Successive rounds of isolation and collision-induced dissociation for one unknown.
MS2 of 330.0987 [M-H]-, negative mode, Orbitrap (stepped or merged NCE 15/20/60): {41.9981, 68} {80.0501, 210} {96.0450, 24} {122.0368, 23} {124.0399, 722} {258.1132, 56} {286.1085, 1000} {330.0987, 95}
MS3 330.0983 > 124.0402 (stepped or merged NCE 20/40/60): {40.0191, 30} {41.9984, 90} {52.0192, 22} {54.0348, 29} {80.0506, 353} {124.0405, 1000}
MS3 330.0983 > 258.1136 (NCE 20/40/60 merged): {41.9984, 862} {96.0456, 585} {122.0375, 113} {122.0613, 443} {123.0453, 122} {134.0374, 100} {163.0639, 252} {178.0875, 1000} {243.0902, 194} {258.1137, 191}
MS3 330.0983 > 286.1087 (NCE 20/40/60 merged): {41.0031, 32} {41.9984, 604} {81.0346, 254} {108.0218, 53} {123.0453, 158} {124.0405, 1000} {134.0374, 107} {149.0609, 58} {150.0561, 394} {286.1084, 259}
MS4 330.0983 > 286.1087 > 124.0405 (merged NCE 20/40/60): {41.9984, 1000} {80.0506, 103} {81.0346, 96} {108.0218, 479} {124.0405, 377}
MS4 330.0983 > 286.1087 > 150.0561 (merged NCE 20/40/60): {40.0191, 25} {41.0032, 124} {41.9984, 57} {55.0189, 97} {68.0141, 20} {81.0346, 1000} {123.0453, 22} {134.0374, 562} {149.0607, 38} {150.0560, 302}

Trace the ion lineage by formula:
C17H16NO6- -(C11H10O4)-> C6H6NO2-
C17H16NO6- -(C2O3)-> C15H16NO3-
C17H16NO6- -(CO2)-> C16H16NO4- -(C10H10O2)-> C6H6NO2-
C17H16NO6- -(CO2)-> C16H16NO4- -(C8H8O2)-> C8H8NO2-
1. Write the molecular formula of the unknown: C17H17NO6
2. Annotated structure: O1CC(NC(=O)c2cc(C)c(C(=O)O)o2)Cc2cccc(OC)c21
